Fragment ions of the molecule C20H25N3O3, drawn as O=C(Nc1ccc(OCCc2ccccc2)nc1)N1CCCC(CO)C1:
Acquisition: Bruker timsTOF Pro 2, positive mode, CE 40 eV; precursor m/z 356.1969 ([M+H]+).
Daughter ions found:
[77.0392, 5]|[79.0546, 6]|[103.0550, 7]|[105.0705, 100]
[116.1077, 7]|[137.0354, 20]
Ion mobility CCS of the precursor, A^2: 187.8
